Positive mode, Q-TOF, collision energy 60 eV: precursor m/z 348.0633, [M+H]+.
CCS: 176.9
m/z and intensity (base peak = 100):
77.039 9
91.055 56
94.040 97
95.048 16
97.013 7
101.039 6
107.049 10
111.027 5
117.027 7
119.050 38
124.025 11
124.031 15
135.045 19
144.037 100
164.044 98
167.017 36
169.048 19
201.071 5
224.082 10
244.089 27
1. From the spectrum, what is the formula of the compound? C13H12F3N3O3S
2. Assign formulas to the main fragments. 164.044 C5H5F3N3+, 144.037 C5H4F2N3+, 94.040 C4H4N3+
3. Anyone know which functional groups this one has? sulfonamide, benzene ring, pyrazole, trifluoromethyl
4. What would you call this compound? N-[1-methyl-3-(trifluoromethyl)-1H-pyrazol-4-yl]-2,3-dihydro-1-benzofuran-5-sulfonamide
5. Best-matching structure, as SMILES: Cn1cc(NS(=O)(=O)c2ccc3c(c2)CCO3)c(C(F)(F)F)n1
